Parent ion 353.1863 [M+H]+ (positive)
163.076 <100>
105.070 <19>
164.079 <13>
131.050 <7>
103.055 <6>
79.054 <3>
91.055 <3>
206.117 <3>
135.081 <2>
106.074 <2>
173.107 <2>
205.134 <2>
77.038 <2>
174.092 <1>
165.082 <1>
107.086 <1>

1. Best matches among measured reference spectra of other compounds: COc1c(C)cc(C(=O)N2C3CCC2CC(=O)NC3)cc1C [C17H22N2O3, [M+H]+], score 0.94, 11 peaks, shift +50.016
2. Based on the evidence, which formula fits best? C21H24N2O3
3. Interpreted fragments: 163.076 C10H11O2+; 131.050 C9H7O+; 105.070 C8H9+
4. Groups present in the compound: amide, lactam, methoxy, benzene ring
5. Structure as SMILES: COc1c(C)cc(C(=O)N2CCNC(=O)CC2c2ccccc2)cc1C
6. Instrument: Bruker timsTOF Pro 2
7. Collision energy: 40 eV
8. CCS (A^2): 185.1
